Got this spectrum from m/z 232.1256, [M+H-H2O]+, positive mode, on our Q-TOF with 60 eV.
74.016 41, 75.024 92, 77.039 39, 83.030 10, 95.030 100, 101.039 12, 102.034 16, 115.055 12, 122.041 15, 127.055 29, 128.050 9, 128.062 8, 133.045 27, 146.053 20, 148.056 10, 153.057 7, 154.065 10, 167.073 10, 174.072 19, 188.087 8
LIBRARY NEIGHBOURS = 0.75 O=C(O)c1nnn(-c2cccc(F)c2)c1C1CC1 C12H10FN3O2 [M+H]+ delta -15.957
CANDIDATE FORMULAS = C10H17F2N3O2 (0.0 ppm), C15H20ClN (+1.9 ppm), C13H16FN3O (+4.6 ppm), C10H20FN3OS (-8.9 ppm), C16H15N3 (+9.2 ppm); 9 CHNOPSFCl formulas within 10 ppm
FORMULA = C13H16FN3O
SMILES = CCC(C)(O)Cc1cn(-c2ccccc2F)nn1
